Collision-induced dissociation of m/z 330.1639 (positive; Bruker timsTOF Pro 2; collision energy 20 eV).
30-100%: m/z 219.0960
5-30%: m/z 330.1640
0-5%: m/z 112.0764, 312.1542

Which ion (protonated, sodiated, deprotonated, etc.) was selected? [M+H]+. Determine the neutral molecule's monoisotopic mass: 329.1562. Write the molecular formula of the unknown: C18H23N3OS. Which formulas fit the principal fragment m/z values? 219.0960 C12H15N2S+. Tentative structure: Cc1ccc(Cc2sc(NC(=O)C3CCC(N)C3)nc2C)cc1.
